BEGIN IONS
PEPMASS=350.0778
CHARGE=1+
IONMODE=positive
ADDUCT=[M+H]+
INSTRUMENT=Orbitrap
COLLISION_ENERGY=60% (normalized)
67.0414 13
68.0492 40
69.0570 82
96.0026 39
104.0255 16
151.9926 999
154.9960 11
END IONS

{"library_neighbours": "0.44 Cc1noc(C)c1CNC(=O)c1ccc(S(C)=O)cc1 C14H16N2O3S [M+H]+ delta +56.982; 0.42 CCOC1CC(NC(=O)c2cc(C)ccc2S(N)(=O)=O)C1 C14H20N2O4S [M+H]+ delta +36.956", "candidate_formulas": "C13H14F3N3O3S (-0.8 ppm), C10H12F5N3O5 (+2.3 ppm), C14H15F3NO4P (+4.1 ppm); 51 CHNOPSFCl formulas within 5 ppm", "formula": "C13H14F3N3O3S", "smiles": "NC(=O)NC1CCN(C(=O)c2ccccc2[S+]([O-])C(F)(F)F)C1"}
